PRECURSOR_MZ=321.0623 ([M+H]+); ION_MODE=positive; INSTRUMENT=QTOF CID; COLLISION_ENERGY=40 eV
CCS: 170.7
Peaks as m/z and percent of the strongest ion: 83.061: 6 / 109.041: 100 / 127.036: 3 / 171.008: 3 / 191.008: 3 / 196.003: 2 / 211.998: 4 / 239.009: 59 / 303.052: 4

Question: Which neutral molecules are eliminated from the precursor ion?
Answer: H2O (water) to 303.052
Question: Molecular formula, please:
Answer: C14H10F2N4OS
Question: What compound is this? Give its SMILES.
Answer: Cn1nccc1C(=O)Nc1nc(-c2cc(F)ccc2F)cs1
Question: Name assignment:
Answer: N-[4-(2,5-difluorophenyl)-1,3-thiazol-2-yl]-1-methyl-1H-pyrazole-5-carboxamide
